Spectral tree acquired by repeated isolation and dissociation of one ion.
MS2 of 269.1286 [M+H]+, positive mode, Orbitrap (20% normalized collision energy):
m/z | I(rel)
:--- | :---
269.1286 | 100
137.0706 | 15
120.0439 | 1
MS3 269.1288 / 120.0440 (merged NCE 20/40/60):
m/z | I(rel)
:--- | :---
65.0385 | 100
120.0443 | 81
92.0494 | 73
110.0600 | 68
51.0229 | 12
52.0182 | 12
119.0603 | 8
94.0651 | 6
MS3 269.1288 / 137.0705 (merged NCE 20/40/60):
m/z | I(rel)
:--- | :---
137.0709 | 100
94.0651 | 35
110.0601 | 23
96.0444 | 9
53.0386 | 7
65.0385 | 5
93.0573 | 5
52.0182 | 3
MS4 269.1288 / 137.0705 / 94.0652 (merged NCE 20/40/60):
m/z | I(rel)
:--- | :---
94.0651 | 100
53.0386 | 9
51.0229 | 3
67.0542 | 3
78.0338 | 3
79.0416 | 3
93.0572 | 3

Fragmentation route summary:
C16H17N2O2+, minus C9H11NO gives C7H6NO+
C16H17N2O2+, minus C9H8O gives C7H9N2O+, minus CHNO gives C6H8N+
{"formula": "C16H16N2O2", "smiles": "c1cccc2c1C(NC(=O)c1ccc(C)nc1)C(O)C2"}
